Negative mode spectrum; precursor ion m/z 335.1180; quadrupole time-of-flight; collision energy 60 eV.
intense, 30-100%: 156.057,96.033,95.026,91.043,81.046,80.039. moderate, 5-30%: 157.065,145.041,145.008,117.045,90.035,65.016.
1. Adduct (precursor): [M-H]-
2. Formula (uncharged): C15H20N4O3S
3. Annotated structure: CCC(C)NC(=O)c1ccccc1NS(=O)(=O)c1cn(C)cn1
